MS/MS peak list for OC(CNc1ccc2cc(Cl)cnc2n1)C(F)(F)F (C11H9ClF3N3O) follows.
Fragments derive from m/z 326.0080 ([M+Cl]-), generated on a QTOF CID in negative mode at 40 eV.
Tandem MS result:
HIGH [> 30 %]	156.056, 192.033, 220.028
MID [5–30 %]	154.038, 202.020, 202.025, 220.021, 220.036
CCS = 222.4
